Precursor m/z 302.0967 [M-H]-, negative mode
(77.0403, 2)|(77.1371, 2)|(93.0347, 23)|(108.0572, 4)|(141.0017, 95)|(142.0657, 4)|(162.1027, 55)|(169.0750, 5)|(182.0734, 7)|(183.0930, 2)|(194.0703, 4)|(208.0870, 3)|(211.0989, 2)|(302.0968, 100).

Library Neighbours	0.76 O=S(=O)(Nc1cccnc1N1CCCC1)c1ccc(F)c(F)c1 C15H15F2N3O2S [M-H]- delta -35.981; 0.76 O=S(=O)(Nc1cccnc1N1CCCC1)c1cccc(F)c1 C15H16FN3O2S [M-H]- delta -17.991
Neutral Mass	303.1041
Formula	C15H17N3O2S
Smiles	O=S(=O)(Nc1cccnc1N1CCCC1)c1ccccc1
Instrument	Bruker timsTOF Pro 2
Collision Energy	40 eV
Ccs	169.6
